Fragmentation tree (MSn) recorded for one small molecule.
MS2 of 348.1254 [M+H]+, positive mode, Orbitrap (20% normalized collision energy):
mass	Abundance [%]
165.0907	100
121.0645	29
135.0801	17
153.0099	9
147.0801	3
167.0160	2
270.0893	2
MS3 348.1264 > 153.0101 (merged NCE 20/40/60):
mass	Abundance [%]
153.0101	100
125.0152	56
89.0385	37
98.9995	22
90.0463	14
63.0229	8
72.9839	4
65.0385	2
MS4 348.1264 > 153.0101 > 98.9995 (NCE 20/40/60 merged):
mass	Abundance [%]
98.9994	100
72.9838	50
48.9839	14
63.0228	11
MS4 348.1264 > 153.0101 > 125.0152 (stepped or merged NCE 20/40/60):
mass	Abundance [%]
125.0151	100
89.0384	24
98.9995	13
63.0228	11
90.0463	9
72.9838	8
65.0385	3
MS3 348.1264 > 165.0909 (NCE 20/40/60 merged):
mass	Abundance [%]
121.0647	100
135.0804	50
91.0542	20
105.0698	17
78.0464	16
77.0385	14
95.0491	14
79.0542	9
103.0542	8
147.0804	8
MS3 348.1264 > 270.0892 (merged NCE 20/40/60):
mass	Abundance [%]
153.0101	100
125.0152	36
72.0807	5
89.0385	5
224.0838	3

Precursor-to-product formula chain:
C18H22NO4S+ -(C8H9NO2S)-> C10H13O2+
1. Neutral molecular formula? C18H21NO4S
2. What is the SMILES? COc1ccc(C(CCO)NC(=O)c2cc3c(s2)CCOC3)cc1
3. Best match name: N-[3-hydroxy-1-(4-methoxyphenyl)propyl]-4H,6H,7H-thieno[3,2-c]pyran-2-carboxamide
